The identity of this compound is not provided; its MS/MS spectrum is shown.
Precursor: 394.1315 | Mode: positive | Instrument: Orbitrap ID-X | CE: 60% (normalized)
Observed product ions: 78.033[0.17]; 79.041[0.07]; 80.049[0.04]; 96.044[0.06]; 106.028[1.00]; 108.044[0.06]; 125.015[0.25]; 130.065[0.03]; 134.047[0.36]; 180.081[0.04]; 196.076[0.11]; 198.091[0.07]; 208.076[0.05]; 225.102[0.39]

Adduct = [M+H]+
Formula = C22H20ClN3O2
Smiles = O=C(NC(Cc1ccccc1)C(=O)NCc1ccccc1Cl)c1cccnc1
